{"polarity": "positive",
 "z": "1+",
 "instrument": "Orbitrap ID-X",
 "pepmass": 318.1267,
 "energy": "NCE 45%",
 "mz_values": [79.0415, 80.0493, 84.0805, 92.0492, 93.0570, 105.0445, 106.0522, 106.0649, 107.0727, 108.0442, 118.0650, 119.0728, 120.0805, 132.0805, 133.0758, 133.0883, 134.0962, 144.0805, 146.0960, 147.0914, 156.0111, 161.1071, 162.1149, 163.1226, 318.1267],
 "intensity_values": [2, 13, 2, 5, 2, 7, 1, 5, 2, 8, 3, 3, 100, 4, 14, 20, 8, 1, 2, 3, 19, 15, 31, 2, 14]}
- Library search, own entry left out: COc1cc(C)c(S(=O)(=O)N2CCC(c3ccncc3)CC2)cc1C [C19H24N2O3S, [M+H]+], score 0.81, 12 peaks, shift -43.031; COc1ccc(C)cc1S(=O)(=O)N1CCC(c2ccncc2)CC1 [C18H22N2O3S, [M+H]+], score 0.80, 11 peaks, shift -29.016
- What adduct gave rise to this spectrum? [M+H]+
- Predicted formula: C16H19N3O2S
- MS2 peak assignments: 162.1149 C10H14N2+, 161.1071 C10H13N2+, 156.0111 C6H6NO2S+, 133.0883 C9H11N+, 120.0805 C8H10N+
- what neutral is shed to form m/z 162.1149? C6H6NO2S
- Anyone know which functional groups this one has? aniline nitrogen; sulfonamide; benzene ring; pyridine; piperidine
- Translate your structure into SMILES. C1CCN(S(=O)(=O)c2ccc(N)cc2)C(c2cccnc2)C1
